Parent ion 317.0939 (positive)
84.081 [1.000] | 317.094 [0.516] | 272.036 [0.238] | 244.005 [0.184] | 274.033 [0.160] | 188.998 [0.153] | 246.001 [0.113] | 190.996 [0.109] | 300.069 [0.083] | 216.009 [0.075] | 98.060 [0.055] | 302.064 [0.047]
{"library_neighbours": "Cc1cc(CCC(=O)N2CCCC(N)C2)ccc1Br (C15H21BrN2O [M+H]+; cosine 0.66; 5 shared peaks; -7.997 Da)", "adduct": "[M+H]+", "neutral_mass": "316.0858", "candidate_formulas": "C9H21N2O6PS (+2.6 ppm), C13H18Cl2N4O (+2.7 ppm), C11H19F2O6P (-6.7 ppm), C16H14ClFN4 (-7.8 ppm); 69 CHNOPSFCl formulas within 10 ppm", "formula": "C13H18Cl2N4O", "fragments": "272.036 C11H12Cl2N3O+; 244.005 C9H8Cl2N3O+; 84.081 C5H10N+", "neutral_losses": "C2H7N (dimethylamine or ethylamine) to 272.036", "name": "N-{2-[(3,5-dichloropyridin-2-yl)amino]ethyl}-1-ethylazetidine-2-carboxamide", "smiles": "CCN1CCC1C(=O)NCCNc1ncc(Cl)cc1Cl", "instrument": "Bruker timsTOF Pro 2", "collision_energy": "stepped 20/40/60 eV", "ccs": "173.8"}
